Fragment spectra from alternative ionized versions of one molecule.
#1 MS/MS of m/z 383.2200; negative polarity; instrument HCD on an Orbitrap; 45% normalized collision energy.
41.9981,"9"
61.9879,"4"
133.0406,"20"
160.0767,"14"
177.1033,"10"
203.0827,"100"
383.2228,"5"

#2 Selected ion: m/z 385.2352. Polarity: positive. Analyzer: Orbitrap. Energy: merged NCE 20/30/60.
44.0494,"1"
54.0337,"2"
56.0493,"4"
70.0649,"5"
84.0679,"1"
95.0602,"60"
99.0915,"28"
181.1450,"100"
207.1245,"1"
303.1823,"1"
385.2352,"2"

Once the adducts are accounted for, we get 384.2273 from 383.2200 as [M-H]-, 384.2279 from 385.2352 as [M+H]+.
So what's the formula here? C20H28N6O2
What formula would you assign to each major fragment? from the [M+H]+ precursor, 181.1450 C9H17N4+, 99.0915 C5H11N2+, 95.0602 C5H7N2+, 70.0649 C4H8N+, 56.0493 C3H6N+
Structure, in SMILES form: CC(C)C(=O)Nc1ccc(NC(=O)N2CCN(Cc3nccn3C)CC2)cc1
